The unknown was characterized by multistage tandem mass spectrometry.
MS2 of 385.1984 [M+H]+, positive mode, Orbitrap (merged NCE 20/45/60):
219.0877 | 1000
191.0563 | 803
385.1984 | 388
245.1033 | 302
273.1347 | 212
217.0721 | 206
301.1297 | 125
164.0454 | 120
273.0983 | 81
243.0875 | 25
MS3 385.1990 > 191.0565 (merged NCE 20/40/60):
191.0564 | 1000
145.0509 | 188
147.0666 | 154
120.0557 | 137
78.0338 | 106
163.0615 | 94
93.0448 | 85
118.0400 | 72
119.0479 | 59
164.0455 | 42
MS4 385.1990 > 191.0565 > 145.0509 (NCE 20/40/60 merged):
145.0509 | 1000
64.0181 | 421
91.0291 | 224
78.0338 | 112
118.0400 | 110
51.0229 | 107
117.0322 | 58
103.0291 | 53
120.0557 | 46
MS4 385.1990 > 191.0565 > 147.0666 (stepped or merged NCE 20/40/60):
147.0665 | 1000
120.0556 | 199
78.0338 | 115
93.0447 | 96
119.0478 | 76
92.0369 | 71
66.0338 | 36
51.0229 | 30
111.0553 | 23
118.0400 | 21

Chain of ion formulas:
C19H25N6O3+ -(C11H18N2O)-> C8H7N4O2+ -(CH2O2)-> C7H5N4+
C19H25N6O3+ -(C11H18N2O)-> C8H7N4O2+ -(CO2)-> C7H7N4+
1. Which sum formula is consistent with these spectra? C19H24N6O3
2. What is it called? 3-ethyl-2-{4-[3-(propan-2-yl)-1,2,4-oxadiazol-5-yl]piperidin-1-yl}-3H-imidazo[4,5-b]pyridine-6-carboxylic acid
3. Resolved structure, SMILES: CCn1c(N2CCC(c3nc(C(C)C)no3)CC2)nc2cc(C(=O)O)cnc21
